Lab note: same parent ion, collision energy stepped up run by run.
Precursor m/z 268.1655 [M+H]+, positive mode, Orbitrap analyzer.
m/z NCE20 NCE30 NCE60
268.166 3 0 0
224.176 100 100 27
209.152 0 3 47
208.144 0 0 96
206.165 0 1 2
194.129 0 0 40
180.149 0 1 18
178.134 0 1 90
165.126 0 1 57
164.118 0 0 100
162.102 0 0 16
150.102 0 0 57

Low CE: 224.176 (C12H22N3O+) most intense. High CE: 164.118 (C9H14N3+) most intense.
1. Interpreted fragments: 224.176 C12H22N3O+; 209.152 C11H19N3O+; 208.144 C11H18N3O+; 194.129 C10H16N3O+; 180.149 C10H18N3+; 178.134 C10H16N3+; 165.126 C9H15N3+; 164.118 C9H14N3+
2. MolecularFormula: C13H21N3O3
3. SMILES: CCN(CCO)c1cc(C(C)(C)C)nc(C(=O)O)n1
